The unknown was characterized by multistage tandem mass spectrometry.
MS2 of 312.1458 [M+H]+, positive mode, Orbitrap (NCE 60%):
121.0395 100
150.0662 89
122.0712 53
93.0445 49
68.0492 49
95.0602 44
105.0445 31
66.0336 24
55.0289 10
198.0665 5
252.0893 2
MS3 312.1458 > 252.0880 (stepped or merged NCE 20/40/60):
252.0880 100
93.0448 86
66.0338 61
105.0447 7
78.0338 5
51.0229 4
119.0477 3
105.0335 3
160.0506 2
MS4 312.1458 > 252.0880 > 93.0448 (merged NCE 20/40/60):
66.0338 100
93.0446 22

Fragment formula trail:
C16H18N5O2+ -(C3H8O)-> C13H10N5O+ -(C8H5N3O)-> C5H5N2+
What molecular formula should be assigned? C16H17N5O2
Predicted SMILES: CC(C)n1nc(-c2ccco2)cc1NC(=O)Cc1cncnc1
